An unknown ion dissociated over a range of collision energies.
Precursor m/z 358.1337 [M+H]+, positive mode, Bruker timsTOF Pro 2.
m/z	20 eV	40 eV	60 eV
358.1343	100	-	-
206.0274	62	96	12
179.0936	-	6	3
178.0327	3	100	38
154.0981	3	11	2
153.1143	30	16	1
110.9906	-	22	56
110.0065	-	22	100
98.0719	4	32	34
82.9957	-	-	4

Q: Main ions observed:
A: 206.0274 C10H8NO2S+, 178.0327 C9H8NOS+, 153.1143 C7H13N4+, 98.0719 C4H8N3+
Q: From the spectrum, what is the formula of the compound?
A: C17H19N5O2S
Q: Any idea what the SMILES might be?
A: Cc1nc(C)n(C2CN(C(=O)Cc3nc(-c4ccsc4)oc3C)C2)n1
